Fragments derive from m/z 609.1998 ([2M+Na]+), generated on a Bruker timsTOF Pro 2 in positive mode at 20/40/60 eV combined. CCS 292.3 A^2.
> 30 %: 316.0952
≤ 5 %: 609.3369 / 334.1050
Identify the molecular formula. C18H15NO3
